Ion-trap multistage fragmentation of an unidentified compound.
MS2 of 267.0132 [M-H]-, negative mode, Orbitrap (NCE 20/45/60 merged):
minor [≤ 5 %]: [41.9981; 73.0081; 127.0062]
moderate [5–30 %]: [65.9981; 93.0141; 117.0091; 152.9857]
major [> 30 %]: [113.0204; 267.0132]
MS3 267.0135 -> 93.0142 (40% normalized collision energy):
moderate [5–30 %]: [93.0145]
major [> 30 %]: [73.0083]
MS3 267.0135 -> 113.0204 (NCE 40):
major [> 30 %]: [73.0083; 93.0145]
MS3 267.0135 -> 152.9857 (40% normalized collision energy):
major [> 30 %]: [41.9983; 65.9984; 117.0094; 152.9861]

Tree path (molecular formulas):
C12H6ClF2N2O- -(C6H4ClFN2O)-> C6H2F-
C12H6ClF2N2O- -(C6H3ClN2O)-> C6H3F2-
C12H6ClF2N2O- -(C6H4F2)-> C6H2ClN2O-
1. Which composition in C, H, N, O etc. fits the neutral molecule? C12H7ClF2N2O
2. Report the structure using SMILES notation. O=C(Nc1ccc(Cl)nc1)c1ccc(F)c(F)c1
